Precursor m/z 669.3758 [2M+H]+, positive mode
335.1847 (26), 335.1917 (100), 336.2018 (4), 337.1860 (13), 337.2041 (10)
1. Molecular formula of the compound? C17H26N4OS
2. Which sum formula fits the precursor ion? C34H53N8O2S2+
3. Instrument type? Bruker timsTOF Pro 2
4. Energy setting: 20 eV
